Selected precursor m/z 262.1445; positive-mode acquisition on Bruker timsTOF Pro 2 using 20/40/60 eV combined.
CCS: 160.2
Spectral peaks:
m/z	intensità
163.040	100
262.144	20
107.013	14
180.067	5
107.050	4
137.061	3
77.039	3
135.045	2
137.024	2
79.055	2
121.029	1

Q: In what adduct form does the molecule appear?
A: [M+H]+
Q: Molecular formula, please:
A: C15H19NO3
Q: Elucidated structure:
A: CCC1(CNC(=O)c2cccc3c2OCCO3)CC1
